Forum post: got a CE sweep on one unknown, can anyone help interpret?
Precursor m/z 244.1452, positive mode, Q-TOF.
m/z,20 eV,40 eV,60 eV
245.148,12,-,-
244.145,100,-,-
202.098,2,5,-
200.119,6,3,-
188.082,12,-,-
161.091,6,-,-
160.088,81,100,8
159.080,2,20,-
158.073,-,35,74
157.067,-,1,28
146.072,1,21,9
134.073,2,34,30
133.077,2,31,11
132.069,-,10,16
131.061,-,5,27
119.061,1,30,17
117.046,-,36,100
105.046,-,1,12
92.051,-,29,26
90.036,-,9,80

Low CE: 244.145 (C14H18N3O+) most intense. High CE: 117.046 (C7H5N2+) most intense.
What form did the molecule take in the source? [M+H]+. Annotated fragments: 188.082 C10H10N3O+, 160.088 C9H10N3+, 158.073 C9H8N3+, 146.072 C8H8N3+, 134.073 C7H8N3+, 133.077 C8H9N2+, 132.069 C8H8N2+, 131.061 C8H7N2+. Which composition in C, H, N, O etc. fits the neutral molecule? C14H17N3O. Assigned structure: Cc1ccnc(N2CCOC(C3CC3)C2)c1C#N.
